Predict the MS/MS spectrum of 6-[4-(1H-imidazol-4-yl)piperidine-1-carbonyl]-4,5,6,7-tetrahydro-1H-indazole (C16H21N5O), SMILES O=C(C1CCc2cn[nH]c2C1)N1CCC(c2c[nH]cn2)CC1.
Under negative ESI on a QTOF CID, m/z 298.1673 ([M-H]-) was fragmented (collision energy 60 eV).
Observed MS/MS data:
121.077;100 <C7H9N2->
106.054;56 <C6H6N2->
150.102;18 <C8H12N3->
120.046;8 <C7H6NO->
148.087;5 <C8H10N3->
CCS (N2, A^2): 169.5
